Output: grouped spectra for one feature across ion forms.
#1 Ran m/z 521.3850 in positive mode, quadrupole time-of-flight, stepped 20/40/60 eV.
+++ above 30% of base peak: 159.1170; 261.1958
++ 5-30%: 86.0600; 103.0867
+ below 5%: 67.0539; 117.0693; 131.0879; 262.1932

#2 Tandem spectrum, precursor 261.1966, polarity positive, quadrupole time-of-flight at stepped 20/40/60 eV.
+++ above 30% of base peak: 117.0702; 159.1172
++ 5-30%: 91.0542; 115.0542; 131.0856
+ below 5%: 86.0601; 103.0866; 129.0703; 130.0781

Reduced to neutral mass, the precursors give 260.1889 from 521.3850 as [2M+H]+, 260.1893 from 261.1966 as [M+H]+.
Neutral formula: C16H24N2O
Write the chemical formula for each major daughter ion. from the [2M+H]+ precursor, 261.1958 C16H25N2O+, 159.1170 C12H15+, 103.0867 C4H11N2O+, 86.0600 C4H8NO+
Compound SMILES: CC(CN)C(=O)NC(C)c1ccc2c(c1)CCCC2
